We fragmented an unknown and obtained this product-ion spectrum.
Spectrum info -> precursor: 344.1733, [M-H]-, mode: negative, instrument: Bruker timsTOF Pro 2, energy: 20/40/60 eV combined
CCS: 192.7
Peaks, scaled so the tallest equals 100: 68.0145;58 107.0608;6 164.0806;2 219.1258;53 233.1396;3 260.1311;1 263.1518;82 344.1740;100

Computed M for [M-H]-: 344.1733 + 1.0073 = 345.1806
Accurate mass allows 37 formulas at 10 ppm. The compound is C17H23N5O3 (+1.4 ppm, 9 rings plus double bonds).
Observed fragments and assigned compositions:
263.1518 C13H19N4O2-, loss of C4H3NO
233.1396 C12H17N4O-, loss of C5H5NO2
219.1258 C11H15N4O-, loss of C6H7NO2
107.0608 C6H7N2-, loss of C11H15N3O3
68.0145 C3H2NO-, loss of C14H20N4O2
Matched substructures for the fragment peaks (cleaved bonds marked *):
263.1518 *N1CCN(C(=O)c2n[nH]c3c2CC(C)OC3C)CC1
68.0145 *c1ccon1
Formula C17H23N5O3 - structure C1(C)Cc2c(C(=O)N3CCN(Cc4ccon4)CC3)n[nH]c2C(C)O1.
Exact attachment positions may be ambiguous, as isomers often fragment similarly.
